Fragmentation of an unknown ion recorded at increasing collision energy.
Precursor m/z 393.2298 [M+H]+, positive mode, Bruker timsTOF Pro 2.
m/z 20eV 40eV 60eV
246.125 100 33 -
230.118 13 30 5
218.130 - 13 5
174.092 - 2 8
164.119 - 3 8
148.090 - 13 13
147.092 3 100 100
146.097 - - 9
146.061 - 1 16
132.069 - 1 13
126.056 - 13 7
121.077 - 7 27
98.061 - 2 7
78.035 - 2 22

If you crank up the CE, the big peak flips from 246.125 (C13H16N3O2+) to 147.092 (C9H11N2+).
Question: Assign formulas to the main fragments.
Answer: 246.125 C13H16N3O2+; 230.118 C14H16NO2+; 218.130 C12H16N3O+; 147.092 C9H11N2+; 146.061 C9H8NO+; 132.069 C8H8N2+; 126.056 C6H8NO2+; 121.077 C7H9N2+
Question: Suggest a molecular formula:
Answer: C23H28N4O2
Question: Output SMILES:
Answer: C(CC(=O)N1CCCc2ccc(C)cc21)C(=O)N1CCN(c2ccccn2)CC1
